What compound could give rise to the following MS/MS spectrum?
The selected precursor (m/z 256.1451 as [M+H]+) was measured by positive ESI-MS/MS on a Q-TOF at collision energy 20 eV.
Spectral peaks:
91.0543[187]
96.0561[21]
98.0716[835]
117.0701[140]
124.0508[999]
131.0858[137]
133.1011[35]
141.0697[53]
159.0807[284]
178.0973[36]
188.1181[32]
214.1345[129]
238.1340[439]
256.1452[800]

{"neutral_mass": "255.1372", "diagnostic_ions": "91.0543 = benzyl/tropylium", "formula": "C15H17N3O", "rdbe": "9", "smiles": "Cc1cc(NC(=O)CC2CC2c2ccccc2)[nH]n1"}
